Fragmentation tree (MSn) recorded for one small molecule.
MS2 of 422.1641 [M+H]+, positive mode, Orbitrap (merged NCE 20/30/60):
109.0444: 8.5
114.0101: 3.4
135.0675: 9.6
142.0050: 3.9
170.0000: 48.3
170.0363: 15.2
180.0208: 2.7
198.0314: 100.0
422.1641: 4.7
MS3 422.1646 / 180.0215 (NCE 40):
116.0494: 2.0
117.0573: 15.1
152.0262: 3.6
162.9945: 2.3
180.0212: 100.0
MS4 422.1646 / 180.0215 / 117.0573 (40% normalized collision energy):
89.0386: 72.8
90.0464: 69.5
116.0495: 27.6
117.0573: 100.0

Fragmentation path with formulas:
C21H26ClFN3O3+, minus C12H19FN2O2 gives C9H7ClNO+, minus CClO gives C8H7N+
- Determine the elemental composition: C21H25ClFN3O3
- What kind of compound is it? Benzenoids > Phenol ethers > Aminophenyl ethers
- Proposed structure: CCOc1cc(N)c(Cl)cc1C(=O)NCC1CN(Cc2ccc(F)cc2)CCO1
- Name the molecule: Mosapride
